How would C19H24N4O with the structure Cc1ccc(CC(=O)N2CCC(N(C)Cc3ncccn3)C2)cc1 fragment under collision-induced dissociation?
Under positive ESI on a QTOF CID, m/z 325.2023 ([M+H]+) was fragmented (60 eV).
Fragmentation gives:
ms2:
  70.0661: 5
  77.0397: 12
  79.0552: 13
  81.0454: 13
  103.0551: 13
  105.0710: 100
  124.0883: 8
